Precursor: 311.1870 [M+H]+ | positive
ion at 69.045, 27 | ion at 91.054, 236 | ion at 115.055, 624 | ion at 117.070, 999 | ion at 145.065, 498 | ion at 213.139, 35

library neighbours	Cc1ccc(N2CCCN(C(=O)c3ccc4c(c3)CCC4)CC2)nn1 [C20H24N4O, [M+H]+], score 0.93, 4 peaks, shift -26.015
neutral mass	310.1794
formula	C18H22N4O
precursor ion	C18H23N4O+
fragments	145.065 C10H9O+, 117.070 C9H9+, 115.055 C9H7+
diagnostic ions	91.054 = benzyl/tropylium
groups	amide, tertiary amine, benzene ring, piperazine, imidazole
smiles	CN1CCN(C(=O)c2cccc3c2CCC3)CC1c1ncc[nH]1
name	4-(2,3-dihydro-1H-indene-4-carbonyl)-2-(1H-imidazol-2-yl)-1-methylpiperazine
instrument	Bruker timsTOF Pro 2
collision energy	60 eV
ccs	173.4
